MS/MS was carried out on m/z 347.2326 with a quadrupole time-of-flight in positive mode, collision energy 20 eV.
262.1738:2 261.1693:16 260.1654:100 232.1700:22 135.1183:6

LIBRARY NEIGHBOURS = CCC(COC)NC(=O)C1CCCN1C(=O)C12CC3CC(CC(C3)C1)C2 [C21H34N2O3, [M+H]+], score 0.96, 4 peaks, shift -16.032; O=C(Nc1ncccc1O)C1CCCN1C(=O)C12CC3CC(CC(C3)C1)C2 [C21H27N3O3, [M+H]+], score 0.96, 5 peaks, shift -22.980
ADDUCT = [M+H]+
FORMULA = C20H30N2O3
PRECURSOR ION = C20H31N2O3+
SMILES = O=C(C1CCCN1C(=O)C12CC3CC(CC(C3)C1)C2)N1CCC(O)C1
